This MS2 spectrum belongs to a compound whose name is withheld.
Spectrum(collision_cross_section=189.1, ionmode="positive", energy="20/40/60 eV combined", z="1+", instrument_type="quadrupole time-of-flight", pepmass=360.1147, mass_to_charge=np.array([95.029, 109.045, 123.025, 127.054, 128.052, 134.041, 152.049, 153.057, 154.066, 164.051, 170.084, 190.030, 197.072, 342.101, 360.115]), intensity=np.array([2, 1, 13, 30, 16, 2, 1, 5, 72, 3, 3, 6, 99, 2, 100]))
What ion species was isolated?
[M+H]+
Give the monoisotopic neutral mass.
359.1070
Molecular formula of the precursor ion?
C21H15FN3O2+
Which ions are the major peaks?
190.030 C10H5FNO2+; 154.066 C11H8N+; 153.057 C11H7N+
What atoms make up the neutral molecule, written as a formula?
C21H14FN3O2
SMILES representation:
c1cc(NC(=O)c2cc(-c3ccccc3F)on2)ncc1-c1ccccc1
